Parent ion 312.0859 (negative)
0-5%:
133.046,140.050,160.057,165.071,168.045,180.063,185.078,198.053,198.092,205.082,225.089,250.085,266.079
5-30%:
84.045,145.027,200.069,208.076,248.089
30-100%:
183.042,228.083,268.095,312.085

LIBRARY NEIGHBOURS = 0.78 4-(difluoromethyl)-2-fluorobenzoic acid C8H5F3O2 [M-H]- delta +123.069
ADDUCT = [M-H]-
NEUTRAL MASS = 313.0926
CANDIDATE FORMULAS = C15H14F3NO3 (+1.9 ppm), C12H21ClFNO3S (+5.4 ppm), C13H11F4N5 (-6.0 ppm), C8H11F4N7O2 (+6.8 ppm); 53 CHNOPSFCl formulas within 10 ppm
FORMULA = C15H14F3NO3
PRECURSOR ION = C15H13F3NO3-
FRAGMENTS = 268.095 C14H13F3NO-, 248.089 C14H12F2NO-, 228.083 C14H11FNO-, 208.076 C14H10NO-, 200.069 C10H9F3N-, 183.042 C10H6F3-, 145.027 C7H4F3-, 84.045 C4H6NO-
SMILES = O=C(O)C1(C(=O)NC2CC2c2ccccc2C(F)(F)F)CC1
INSTRUMENT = Bruker timsTOF Pro 2
COLLISION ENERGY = 20 eV
CCS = 173.8
